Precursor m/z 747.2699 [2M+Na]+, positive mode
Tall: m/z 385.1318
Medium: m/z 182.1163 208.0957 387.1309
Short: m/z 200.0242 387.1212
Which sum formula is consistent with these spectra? C17H22N4O3S. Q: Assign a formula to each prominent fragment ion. 182.1163 C8H17NNaO2+. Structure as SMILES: CCC(CC)(CC(=O)OC)NC(=O)Nc1nc(-c2ccccc2)ns1. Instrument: Bruker timsTOF Pro 2. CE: 20/40/60 eV combined. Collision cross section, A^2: 263.3.
